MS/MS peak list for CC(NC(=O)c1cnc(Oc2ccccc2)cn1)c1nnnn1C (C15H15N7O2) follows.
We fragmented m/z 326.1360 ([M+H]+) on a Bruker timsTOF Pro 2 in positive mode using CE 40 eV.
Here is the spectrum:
171.056 999 C10H7N2O+
144.045 531
199.051 412 C11H7N2O2+
116.050 189
77.039 97 C6H5+
89.040 25
CCS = 182.7
